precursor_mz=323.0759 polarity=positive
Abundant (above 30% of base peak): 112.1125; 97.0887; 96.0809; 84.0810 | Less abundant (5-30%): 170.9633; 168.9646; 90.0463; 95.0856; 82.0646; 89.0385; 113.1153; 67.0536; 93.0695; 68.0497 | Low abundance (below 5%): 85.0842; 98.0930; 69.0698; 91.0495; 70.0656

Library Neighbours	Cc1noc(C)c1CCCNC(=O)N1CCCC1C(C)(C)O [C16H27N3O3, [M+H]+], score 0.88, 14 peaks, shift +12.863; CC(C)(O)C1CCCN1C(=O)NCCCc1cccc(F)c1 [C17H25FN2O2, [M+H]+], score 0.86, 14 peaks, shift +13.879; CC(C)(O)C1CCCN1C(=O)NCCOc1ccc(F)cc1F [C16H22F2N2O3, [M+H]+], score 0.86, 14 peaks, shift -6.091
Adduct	[M+H-H2O]+
Neutral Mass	340.0786
Formula	C15H21BrN2O2
Fragments	112.1125 C7H14N+, 97.0887 C6H11N+, 96.0809 C6H10N+
Smiles	c1cc(Br)ccc1CNC(=O)N1CCCC1C(C)(C)O
Instrument	Bruker timsTOF Pro 2
Collision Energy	60 eV
Ccs	169.4
